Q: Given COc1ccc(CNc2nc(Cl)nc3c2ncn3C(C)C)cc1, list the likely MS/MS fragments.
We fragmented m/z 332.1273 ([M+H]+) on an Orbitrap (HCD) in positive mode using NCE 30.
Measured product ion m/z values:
121.0648 / 96 C8H9O+; 182.0229 / 100 C6H5ClN5+; 224.0701 / 78 C9H11ClN5+; 290.0813 / 2 C13H13ClN5O+
